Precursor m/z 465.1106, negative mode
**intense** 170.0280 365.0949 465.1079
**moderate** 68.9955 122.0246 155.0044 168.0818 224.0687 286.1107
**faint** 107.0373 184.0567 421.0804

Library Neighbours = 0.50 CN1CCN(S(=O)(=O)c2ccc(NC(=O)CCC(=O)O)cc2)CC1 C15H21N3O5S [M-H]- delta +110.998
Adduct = [M-H]-
Candidate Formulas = C21H19F4N4O2P (-0.6 ppm), C15H22N4O13 (-1.0 ppm), C22H21F3N2O4S (+1.0 ppm), C13H20F6N8S2 (+4.8 ppm); 194 CHNOPSFCl formulas within 5 ppm
Formula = C22H21F3N2O4S
Fragments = 224.0687 C12H9F3N-, 170.0280 C7H8NO2S-, 68.9955 CF3-
Rdbe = 12
Class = Benzenoids > Benzene and substituted derivatives > Anilides
Smiles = Cc1c(C(=O)Nc2ccc(S(C)(=O)=O)cc2)cn(CCO)c1-c1ccccc1C(F)(F)F
Name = Esaxerenone
Instrument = Orbitrap ID-X
Collision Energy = merged NCE 20/30/45/60
